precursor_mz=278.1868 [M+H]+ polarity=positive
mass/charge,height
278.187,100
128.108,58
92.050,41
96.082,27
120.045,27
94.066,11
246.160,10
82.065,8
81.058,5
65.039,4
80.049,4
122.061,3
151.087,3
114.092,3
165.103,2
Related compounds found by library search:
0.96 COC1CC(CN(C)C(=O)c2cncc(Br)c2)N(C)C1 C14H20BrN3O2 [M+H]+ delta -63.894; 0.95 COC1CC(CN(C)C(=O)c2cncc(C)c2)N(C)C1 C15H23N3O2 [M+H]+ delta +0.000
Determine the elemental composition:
C15H23N3O2
Groups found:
amide; methoxy; tertiary amine; pyridine; pyrrolidine
Putative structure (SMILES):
COC1CC(CN(C)C(=O)c2cccnc2C)N(C)C1
Which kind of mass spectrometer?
Bruker timsTOF Pro 2
Collision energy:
stepped 20/40/60 eV
Collision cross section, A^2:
162.7
